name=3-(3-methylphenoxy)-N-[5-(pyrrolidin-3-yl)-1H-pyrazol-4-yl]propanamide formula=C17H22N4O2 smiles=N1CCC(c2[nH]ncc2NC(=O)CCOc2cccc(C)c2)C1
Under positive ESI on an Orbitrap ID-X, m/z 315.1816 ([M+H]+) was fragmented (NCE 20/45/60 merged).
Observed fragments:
ProductMz, rel_int, Annotation
80.0492, 5, 
91.0539, 9, C7H7+
93.0696, 6, C7H9+
97.0758, 6, 
109.0644, 9, C7H9O+
119.0602, 6, C7H7N2+
121.0646, 19, C8H9O+
124.0867, 31, C6H10N3+
136.0868, 9, C7H10N3+
148.0741, 8, C7H8N4+
153.1133, 22, C7H13N4+
163.0753, 7, C10H11O2+
178.0974, 8, C9H12N3O+
189.1135, 5, C10H13N4+
207.1241, 19, C10H15N4O+
315.1814, 100, C17H23N4O2+
